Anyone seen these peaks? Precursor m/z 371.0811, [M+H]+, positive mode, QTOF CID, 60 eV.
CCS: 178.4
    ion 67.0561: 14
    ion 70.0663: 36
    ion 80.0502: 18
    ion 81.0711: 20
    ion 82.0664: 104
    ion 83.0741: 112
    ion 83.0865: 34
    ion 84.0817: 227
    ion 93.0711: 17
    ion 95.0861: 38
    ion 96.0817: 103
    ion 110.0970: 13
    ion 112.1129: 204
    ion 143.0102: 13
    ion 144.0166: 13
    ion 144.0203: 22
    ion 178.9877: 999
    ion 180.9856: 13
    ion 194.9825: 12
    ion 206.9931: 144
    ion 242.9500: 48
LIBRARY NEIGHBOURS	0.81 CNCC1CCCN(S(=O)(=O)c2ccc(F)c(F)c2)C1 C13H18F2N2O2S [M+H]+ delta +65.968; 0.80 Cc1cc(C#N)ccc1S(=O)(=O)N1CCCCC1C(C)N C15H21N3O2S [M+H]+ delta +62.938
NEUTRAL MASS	370.0730
FORMULA	C14H18ClF3N2O2S
SMILES	CC(NS(=O)(=O)c1cc(C(F)(F)F)ccc1Cl)C1CCCNC1
NAME	2-chloro-N-[1-(piperidin-3-yl)ethyl]-5-(trifluoromethyl)benzene-1-sulfonamide
